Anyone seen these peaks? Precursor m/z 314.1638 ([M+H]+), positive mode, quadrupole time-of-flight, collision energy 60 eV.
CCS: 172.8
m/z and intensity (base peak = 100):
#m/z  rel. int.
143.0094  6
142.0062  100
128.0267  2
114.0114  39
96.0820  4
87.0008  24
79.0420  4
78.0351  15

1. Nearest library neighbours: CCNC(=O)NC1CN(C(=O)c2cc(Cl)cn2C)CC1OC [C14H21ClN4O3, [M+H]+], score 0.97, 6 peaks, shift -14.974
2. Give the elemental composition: C15H24ClN3O2
3. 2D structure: CC(C)NC1(CO)CCN(C(=O)c2cc(Cl)cn2C)CC1
